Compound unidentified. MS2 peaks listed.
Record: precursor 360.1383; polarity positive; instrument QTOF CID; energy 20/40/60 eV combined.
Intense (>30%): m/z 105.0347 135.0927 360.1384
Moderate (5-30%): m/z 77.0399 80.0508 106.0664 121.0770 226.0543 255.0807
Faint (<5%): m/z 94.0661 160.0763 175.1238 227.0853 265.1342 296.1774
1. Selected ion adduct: [M+H]+
2. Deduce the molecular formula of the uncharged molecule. C18H21N3O3S
3. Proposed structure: CC(c1ccncc1)N(C)S(=O)(=O)C1CN(C(=O)c2ccccc2)C1
